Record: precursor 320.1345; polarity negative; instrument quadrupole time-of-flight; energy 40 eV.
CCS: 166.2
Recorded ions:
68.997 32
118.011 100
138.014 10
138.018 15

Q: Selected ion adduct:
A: [M-H]-
Q: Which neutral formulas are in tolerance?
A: C12H18F3N5O2 (+1.6 ppm), C11H22F3NO6 (+5.8 ppm), C15H25F2NS2 (+6.6 ppm), C18H16FN5 (+8.7 ppm), C9H22F3N5O2S (-8.9 ppm); 30 CHNOPSFCl formulas within 10 ppm
Q: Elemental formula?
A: C12H18F3N5O2
Q: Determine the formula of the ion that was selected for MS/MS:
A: C12H17F3N5O2-
Q: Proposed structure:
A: COC1CC(c2nncn2C)N(C(=O)NC(C)C(F)(F)F)C1
